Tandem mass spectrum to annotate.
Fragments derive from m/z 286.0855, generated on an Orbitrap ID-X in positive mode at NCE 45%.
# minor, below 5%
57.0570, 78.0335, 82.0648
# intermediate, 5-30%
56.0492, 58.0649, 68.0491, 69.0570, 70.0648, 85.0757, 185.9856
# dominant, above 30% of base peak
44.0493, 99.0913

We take [M+H]+, so the intact neutral weighs 286.0855 - 1.0073 = 285.0782 Da.
Of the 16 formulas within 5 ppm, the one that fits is C11H15N3O4S (-0.4 ppm, RDBE 6).
Fragment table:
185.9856 C6H4NO4S+, loss of C5H12N2
99.0913 C5H11N2+, loss of C6H5NO4S
70.0648 C4H8N+, loss of C7H8N2O4S
68.0491 C4H6N+, loss of C7H10N2O4S
44.0493 C2H6N+, loss of C9H10N2O4S
Putative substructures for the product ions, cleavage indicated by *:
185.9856 *S(=O)(=O)c1ccccc1[N+](=O)[O-]
99.0913 *N1CCCNCC1
Correct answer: O=[N+]([O-])c1ccccc1S(=O)(=O)N1CCCNCC1 with formula C11H15N3O4S
